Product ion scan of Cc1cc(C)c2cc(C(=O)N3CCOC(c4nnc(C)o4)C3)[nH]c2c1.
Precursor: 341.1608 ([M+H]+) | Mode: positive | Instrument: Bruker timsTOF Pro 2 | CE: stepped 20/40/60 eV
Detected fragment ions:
117.0703 335
144.0814 182 C10H10N+
168.0769 23 C7H10N3O2+
172.0767 999 C11H10NO+
341.1622 23 C18H21N4O3+
Ion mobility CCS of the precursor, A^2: 183.8
